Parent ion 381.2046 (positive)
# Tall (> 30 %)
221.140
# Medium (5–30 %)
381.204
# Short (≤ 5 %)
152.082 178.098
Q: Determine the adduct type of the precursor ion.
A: [M+H]+
Q: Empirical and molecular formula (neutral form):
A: C20H24N6O2
Q: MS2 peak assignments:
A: 221.140 C11H17N4O+
Q: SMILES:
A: COc1ccnc(N2CCN(C(C)c3nc(-c4ccccc4C)no3)CC2)n1
Q: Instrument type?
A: Bruker timsTOF Pro 2
Q: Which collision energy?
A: 20 eV
Q: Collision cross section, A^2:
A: 185.9
